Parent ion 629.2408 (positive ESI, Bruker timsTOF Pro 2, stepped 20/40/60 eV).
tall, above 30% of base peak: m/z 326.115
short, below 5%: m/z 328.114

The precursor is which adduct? [2M+Na]+
Give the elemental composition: C12H21N3O4S
Elemental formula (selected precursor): C24H42N6NaO8S2+
